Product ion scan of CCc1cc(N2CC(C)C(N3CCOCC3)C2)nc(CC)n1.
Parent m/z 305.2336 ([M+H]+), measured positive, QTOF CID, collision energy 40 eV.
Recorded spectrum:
mz,intensity,formula
84.082,32,C5H10N+
100.076,34,C5H10NO+
112.076,365,C6H10NO+
127.087,28,C6H11N2O+
137.106,74,C8H13N2+
152.119,999,C8H14N3+
154.123,93,C9H16NO+
164.119,447,C9H14N3+
176.119,49,C10H14N3+
178.135,55,C10H16N3+
202.134,30,C12H16N3+
203.141,31,
204.150,91,C12H18N3+
218.166,346,C13H20N3+
263.187,329,C14H23N4O+
305.234,428,C17H29N4O+
